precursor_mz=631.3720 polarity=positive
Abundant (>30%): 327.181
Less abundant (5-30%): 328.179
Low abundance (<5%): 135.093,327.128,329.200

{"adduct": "[2M+Na]+", "formula": "C16H24N4O2", "precursor_ion": "C32H48N8NaO4+", "smiles": "CCC(C(=O)NCc1cccnc1N(C)C)N1CCCC1=O", "name": "N-{[2-(dimethylamino)pyridin-3-yl]methyl}-2-(2-oxopyrrolidin-1-yl)butanamide", "instrument": "Bruker timsTOF Pro 2", "collision_energy": "20/40/60 eV combined"}
